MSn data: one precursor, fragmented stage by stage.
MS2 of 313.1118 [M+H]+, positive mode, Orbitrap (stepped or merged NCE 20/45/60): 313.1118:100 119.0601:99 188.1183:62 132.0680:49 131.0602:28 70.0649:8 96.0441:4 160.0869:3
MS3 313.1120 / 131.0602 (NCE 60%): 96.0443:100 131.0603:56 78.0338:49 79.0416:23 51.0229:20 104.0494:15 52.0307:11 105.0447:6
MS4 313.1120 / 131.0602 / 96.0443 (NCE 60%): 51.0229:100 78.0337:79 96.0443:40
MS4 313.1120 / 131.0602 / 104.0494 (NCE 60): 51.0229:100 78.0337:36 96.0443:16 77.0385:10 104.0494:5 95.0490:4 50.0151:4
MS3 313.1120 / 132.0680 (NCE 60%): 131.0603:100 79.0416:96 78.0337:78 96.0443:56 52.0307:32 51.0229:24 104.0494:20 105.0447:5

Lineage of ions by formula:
C16H17N4OS+, minus C8H10N2OS gives C8H7N2+, minus CHN gives C7H6N+
C16H17N4OS+, minus C8H9N2OS gives C8H8N2+
Question: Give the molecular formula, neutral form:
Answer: C16H16N4OS
Question: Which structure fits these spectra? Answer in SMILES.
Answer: O=C(Nc1cccs1)N(Cc1cnc2ccccn12)C1CC1
